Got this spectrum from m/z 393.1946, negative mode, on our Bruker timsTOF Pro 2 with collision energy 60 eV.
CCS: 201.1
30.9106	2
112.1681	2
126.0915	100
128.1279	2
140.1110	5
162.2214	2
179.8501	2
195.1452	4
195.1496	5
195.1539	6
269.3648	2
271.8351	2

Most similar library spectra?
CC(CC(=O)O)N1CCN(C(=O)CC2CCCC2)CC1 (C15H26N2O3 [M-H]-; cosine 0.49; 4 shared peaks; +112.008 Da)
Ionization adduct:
[M+HCOO]-
What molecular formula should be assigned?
C18H25FN4O2
Groups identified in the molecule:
amide, urea, pyridine, piperazine, aryl fluoride
Structure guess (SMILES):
O=C(NCc1ccc(F)cn1)N1CCN(C(=O)C2CCCCC2)CC1
